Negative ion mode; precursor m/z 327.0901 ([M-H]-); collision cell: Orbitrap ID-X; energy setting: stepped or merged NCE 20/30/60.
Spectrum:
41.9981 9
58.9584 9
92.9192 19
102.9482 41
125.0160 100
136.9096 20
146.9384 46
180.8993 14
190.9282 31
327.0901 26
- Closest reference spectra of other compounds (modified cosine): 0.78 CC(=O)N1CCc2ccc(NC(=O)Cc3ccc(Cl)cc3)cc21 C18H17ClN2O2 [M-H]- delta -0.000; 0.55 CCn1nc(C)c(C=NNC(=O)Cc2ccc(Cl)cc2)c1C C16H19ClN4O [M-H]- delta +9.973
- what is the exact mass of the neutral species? 328.0979
- Determine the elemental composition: C18H17ClN2O2
- Formula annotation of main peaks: 125.0160 C7H6Cl-; 41.9981 CNO-
- Calculate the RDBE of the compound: 11
- Library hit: 2-(4-chlorophenyl)-N-(5-oxo-1-phenylpyrrolidin-3-yl)acetamide
- Structure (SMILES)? O=C(Cc1ccc(Cl)cc1)NC1CC(=O)N(c2ccccc2)C1
